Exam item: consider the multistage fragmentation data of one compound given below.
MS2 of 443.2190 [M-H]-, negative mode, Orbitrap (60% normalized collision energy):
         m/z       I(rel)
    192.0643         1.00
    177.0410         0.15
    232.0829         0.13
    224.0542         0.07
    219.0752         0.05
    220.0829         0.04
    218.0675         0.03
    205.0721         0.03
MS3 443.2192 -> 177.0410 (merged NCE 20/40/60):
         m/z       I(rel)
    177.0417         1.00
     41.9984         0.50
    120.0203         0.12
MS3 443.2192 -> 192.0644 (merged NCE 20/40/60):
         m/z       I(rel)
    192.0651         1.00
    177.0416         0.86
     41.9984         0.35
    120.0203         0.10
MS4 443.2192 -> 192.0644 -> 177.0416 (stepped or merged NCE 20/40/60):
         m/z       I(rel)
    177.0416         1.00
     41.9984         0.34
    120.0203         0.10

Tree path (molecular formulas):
C25H27N6O2- -(C18H22N2)-> C7H5N4O2-
C25H27N6O2- -(C17H19N2)-> C8H8N4O2- -(CH3)-> C7H5N4O2-
Assigned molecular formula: C25H28N6O2
What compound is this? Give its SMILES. Cn1c(=O)c2[nH]c(CN3CCN(C(c4ccccc4)c4ccccc4)CC3)nc2n(C)c1=O
